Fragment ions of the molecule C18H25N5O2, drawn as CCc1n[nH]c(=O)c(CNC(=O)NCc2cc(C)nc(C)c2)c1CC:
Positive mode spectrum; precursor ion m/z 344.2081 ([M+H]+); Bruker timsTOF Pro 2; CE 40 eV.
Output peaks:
Abundant [>30%]: 137.108 [C8H13N2+], 163.088 [C9H11N2O+], 165.103 [C9H13N2O+]. Less abundant [5-30%]: 120.082 [C8H10N+], 121.089 [C8H11N+], 135.093 [C8H11N2+]. Low abundance [<5%]: 92.050 [C6H6N+], 94.066 [C6H8N+], 108.081 [C7H10N+], 109.077 [C6H9N2+], 110.060, 182.130 [C9H16N3O+], 208.110 [C10H14N3O2+].
Ion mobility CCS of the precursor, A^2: 191.6
